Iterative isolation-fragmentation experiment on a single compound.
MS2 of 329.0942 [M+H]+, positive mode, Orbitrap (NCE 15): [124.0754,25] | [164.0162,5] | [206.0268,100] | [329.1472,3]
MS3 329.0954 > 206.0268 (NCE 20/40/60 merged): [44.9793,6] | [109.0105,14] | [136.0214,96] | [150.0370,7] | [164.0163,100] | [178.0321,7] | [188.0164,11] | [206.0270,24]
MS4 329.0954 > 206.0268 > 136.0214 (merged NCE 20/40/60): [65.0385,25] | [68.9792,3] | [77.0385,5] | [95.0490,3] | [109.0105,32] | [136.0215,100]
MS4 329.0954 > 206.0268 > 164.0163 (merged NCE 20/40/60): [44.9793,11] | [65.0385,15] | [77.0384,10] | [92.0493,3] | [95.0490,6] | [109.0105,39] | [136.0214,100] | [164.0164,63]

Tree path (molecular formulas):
C17H17N2O3S+ -(C7H9NO)-> C10H8NO2S+ -(C3H2O2)-> C7H6NS+
C17H17N2O3S+ -(C7H9NO)-> C10H8NO2S+ -(C2H2O)-> C8H6NOS+
Neutral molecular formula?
C17H16N2O3S
Predicted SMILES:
COc1ccccc1NC(=O)CC1Sc2ccccc2NC1=O
